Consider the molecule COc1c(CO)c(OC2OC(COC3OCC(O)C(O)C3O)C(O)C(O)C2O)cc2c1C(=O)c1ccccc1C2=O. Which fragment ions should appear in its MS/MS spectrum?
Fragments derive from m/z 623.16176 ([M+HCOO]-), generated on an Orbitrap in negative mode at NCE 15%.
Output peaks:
283.05978; 999 <C16H11O5->
253.04962; 165 <C15H9O4->
149.04540; 25 <C5H9O5->
